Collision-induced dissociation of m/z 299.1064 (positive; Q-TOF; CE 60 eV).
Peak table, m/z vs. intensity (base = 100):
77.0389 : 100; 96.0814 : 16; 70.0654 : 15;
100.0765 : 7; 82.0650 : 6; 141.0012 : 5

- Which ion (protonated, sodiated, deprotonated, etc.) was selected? [M+H]+
- what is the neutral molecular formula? C13H18N2O4S
- Putative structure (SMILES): O=C(O)C1CCCN1CCNS(=O)(=O)c1ccccc1
- Name: 1-(2-benzenesulfonamidoethyl)pyrrolidine-2-carboxylic acid
